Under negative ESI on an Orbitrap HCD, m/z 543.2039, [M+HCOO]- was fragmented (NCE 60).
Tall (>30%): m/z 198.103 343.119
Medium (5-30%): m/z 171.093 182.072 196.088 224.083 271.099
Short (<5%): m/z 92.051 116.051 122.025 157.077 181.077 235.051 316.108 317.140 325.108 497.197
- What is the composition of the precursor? C33H27N4O4-
- Which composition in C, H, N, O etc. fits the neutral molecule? C32H26N4O2
- Structural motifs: amide, benzene ring, imidazole
- Suggested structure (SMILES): Cc1nc2c([nH]1)CCN(C(=O)c1ccc(NC(=O)c3ccccc3-c3ccccc3)cc1)c1ccccc1-2
- Identity: Conivaptan
